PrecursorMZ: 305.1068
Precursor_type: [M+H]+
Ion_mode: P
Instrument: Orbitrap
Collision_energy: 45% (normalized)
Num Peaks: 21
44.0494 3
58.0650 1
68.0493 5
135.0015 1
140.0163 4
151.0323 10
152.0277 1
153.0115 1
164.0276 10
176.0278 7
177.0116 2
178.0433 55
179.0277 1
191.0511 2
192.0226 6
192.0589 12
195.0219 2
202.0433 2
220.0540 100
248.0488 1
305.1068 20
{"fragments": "220.0540 C10H10N3OS+, 192.0589 C9H10N3S+, 178.0433 C8H8N3S+, 176.0278 C8H6N3S+, 164.0276 C7H6N3S+", "formula": "C14H16N4O2S", "groups": "amide; morpholine; thiophene; pyrimidine", "smiles": "c1(N2CCOC(C(=O)NC3CC3)C2)ncnc2sccc12", "name": "N-cyclopropyl-4-{thieno[2,3-d]pyrimidin-4-yl}morpholine-2-carboxamide"}
